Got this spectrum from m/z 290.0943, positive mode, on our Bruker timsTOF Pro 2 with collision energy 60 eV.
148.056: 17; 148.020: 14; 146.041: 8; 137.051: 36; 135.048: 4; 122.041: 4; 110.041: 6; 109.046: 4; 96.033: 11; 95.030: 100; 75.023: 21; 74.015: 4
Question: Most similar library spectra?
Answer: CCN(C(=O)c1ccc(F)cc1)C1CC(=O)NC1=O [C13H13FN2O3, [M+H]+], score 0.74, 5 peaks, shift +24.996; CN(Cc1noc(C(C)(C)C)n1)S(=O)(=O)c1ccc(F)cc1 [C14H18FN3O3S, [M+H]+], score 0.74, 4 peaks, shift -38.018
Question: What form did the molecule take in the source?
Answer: [M+H-NH3]+
Question: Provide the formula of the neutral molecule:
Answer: C14H15FN4O3
Question: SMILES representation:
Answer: CN(CC(N)=O)C(=O)CCc1nc(-c2ccc(F)cc2)no1
Question: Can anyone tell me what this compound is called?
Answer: N-(carbamoylmethyl)-3-[3-(4-fluorophenyl)-1,2,4-oxadiazol-5-yl]-N-methylpropanamide
